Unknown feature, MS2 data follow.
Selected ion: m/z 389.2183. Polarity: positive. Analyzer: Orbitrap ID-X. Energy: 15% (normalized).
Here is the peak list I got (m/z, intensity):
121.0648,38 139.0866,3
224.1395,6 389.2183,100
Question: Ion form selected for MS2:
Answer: [M+H]+
Question: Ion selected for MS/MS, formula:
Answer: C20H29N4O4+
Question: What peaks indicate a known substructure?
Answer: 121.0648 = methoxybenzyl
Question: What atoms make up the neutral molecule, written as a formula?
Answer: C20H28N4O4
Question: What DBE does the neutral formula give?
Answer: 9
Question: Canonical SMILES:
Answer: COc1ccc(CNC(=O)CN2CCC(N3C(=O)OC4CNCC43)CC2)cc1
